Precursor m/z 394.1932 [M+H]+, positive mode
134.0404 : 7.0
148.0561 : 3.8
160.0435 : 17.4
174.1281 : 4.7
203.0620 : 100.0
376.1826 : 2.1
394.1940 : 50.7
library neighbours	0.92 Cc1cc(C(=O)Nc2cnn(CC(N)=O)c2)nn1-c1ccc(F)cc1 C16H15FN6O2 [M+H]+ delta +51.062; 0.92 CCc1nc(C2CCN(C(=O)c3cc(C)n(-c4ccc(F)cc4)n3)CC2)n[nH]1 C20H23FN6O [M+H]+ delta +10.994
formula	C23H24FN3O2
fragments	203.0620 C11H8FN2O+, 174.1281 C12H16N+, 160.0435 C9H5FN2+
smiles	Cc1cc(C(=O)N2CCC(c3ccccc3)C(CO)C2)nn1-c1ccc(F)cc1
instrument	Bruker timsTOF Pro 2
collision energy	stepped 20/40/60 eV
ccs	199.1
